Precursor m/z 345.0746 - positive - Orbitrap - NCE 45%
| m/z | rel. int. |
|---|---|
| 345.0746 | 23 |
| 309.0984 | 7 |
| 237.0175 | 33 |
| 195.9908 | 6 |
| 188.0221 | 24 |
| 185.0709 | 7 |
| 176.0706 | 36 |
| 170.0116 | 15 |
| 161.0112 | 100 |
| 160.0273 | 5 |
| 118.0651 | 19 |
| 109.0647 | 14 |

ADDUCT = [M+H]+
FORMULA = C16H13ClN4O3
SMILES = COc1cnn(-c2cc(Oc3ccc(C)cc3)ncn2)c(=O)c1Cl
